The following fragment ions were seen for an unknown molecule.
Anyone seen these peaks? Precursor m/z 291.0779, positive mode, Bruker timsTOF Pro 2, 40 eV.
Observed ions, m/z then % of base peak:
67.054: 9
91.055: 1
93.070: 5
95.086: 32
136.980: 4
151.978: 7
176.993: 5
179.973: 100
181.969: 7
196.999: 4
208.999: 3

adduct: [M+H-H2O]+
formula: C12H15F3N2O2S
smiles: O=C(NCC1CCCCC1O)c1ncsc1C(F)(F)F
